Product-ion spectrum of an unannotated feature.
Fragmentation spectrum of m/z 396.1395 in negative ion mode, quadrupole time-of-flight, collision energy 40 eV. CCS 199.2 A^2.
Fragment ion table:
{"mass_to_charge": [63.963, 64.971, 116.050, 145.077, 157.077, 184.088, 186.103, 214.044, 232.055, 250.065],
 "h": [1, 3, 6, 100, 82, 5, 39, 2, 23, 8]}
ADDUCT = [M-H]-
NEUTRAL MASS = 397.1460
FORMULA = C21H23N3O3S
SMILES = Cc1nn(-c2ccccc2)cc1CNS(=O)(=O)CCc1ccc2c(c1)CCO2
NAME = 2-(2,3-dihydro-1-benzofuran-5-yl)-N-[(3-methyl-1-phenyl-1H-pyrazol-4-yl)methyl]ethane-1-sulfonamide
